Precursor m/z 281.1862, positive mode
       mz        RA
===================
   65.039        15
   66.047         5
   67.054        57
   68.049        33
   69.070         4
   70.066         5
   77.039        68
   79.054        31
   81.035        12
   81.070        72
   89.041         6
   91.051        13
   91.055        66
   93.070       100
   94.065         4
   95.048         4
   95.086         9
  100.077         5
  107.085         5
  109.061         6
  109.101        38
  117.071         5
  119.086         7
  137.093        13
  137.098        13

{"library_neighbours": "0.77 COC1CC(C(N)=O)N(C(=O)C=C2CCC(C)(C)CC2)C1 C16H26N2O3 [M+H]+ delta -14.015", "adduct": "[M+H]+", "neutral_mass": "280.1787", "formula": "C15H24N2O3", "fragments": "93.070 C7H9+, 81.070 C6H9+, 77.039 C6H5+", "smiles": "O=C(N)C1CC(OC)CN1C(=O)C=C1CCC(C)CC1", "instrument": "Bruker timsTOF Pro 2", "collision_energy": "60 eV", "ccs": "169.3"}
